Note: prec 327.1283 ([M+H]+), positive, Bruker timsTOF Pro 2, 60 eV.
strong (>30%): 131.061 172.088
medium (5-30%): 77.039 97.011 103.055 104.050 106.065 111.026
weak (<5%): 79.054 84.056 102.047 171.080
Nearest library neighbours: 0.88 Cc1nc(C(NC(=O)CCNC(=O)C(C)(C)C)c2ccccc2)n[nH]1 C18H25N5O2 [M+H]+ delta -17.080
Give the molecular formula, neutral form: C17H18N4OS
Precursor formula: C17H19N4OS+
Do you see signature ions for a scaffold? 77.039 = phenyl
Functional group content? amide; benzene ring; thiophene
Enter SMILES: O=C(CCc1ccsc1)NC(c1ccccc1)c1n[nH]c(C)n1
So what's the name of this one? N-[(5-methyl-1H-1,2,4-triazol-3-yl)(phenyl)methyl]-3-(thiophen-3-yl)propanamide
